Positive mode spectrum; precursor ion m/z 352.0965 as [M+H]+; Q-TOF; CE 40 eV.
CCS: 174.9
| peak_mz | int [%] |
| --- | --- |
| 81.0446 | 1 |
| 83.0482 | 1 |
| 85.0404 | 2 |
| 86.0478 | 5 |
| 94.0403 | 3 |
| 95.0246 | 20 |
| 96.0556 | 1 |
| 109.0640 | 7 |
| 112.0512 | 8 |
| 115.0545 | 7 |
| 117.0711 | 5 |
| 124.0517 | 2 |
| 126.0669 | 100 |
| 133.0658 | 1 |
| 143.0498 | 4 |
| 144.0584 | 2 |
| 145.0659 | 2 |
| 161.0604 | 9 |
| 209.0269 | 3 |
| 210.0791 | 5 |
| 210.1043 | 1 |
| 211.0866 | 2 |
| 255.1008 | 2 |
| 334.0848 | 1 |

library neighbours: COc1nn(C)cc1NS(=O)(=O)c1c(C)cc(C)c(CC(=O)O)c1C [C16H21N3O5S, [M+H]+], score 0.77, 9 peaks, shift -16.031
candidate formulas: C23H13NO3 (-0.9 ppm), C15H17N3O5S (+0.9 ppm), C12H15F6NO4 (-3.7 ppm), C11H18F5N3S2 (+8.5 ppm), C12H13N7O6 (-10.0 ppm); 102 CHNOPSFCl formulas within 10 ppm
formula: C15H17N3O5S
fragments: 161.0604 C10H9O2+, 126.0669 C5H8N3O+, 95.0246 C4H3N2O+
rdbe: 9
groups: carboxylic acid; methoxy; sulfonamide; benzene ring; pyrazole
smiles: COc1nn(C)cc1NS(=O)(=O)c1cc(C(=O)O)cc2c1CCC2
